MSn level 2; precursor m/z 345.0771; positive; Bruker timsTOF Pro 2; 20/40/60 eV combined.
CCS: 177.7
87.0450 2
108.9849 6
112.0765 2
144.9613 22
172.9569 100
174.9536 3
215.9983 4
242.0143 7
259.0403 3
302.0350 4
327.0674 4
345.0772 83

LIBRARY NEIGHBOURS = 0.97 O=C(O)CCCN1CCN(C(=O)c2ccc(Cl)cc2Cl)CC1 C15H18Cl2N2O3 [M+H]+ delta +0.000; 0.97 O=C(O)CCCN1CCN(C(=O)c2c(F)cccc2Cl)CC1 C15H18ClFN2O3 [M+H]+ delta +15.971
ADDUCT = [M+H]+
NEUTRAL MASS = 344.0694
FORMULA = C15H18Cl2N2O3
GROUPS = carboxylic acid, amide, tertiary amine, benzene ring, piperazine, aryl chloride
SMILES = O=C(O)CCCN1CCN(C(=O)c2c(Cl)cccc2Cl)CC1
